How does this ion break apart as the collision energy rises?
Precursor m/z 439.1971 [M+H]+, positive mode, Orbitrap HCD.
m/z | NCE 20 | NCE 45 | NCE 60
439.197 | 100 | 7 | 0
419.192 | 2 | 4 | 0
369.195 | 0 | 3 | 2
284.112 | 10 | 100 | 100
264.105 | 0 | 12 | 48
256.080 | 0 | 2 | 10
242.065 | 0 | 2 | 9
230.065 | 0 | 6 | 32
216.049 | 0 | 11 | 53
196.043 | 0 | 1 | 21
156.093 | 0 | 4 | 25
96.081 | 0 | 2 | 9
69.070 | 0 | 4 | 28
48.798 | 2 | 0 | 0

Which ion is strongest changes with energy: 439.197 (C19H23F4N8+) at the low end, 284.112 (C12H13F3N5+) at the high end.
{"fragments": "284.112 C12H13F3N5+, 264.105 C12H12F2N5+, 230.065 C8H7F3N5+, 216.049 C7H5F3N5+, 196.043 C7H4F2N5+, 156.093 C7H11FN3+, 69.070 C5H9+", "formula": "C19H22F4N8", "smiles": "CCc1ncnc(N(C)CC2CCN(c3ccc4nnc(C(F)(F)F)n4n3)CC2)c1F"}
